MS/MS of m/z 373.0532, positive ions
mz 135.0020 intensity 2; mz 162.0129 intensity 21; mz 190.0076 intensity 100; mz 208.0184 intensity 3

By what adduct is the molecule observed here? [M+H]+. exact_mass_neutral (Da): 372.0448. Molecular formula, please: C17H13ClN4O2S. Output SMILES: c1cncc(-c2nc(C(=O)N3CC(C)Oc4ccc(Cl)cc43)cs2)n1. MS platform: Bruker timsTOF Pro 2. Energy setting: 40 eV. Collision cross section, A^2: 184.2.
